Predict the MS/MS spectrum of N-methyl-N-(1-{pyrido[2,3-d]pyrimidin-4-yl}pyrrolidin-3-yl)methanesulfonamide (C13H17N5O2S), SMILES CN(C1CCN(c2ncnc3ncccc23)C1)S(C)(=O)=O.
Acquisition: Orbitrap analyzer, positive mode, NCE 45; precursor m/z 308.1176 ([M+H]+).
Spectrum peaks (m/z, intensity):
mz <- c(70.0650, 159.0663, 159.0794, 160.0741, 173.0821, 186.0898, 228.1243, 308.1175)
intensity <- c(0.45, 0.25, 0.06, 1.00, 0.23, 0.06, 0.12, 0.28)
ion <- c("C4H8N+", "C8H7N4+", NA, "C8H8N4+", "C9H9N4+", "C10H10N4+", "C12H14N5+", "C13H18N5O2S+")
